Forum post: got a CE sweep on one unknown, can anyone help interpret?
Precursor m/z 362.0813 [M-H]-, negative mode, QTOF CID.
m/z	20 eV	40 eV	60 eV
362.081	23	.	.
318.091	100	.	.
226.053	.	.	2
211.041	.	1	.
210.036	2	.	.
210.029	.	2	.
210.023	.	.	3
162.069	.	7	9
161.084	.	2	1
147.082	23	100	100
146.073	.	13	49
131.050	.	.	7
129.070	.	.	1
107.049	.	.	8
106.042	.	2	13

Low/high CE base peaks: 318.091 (C15H16N3O3S-) / 147.082 (C10H11O-).
FRAGMENTS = 318.091 C15H16N3O3S-; 147.082 C10H11O-; 106.042 C5H4N3-
FORMULA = C16H17N3O5S
SMILES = CC1(C)Cc2cc(S(=O)(=O)NCc3ncc(C(=O)O)cn3)ccc2O1
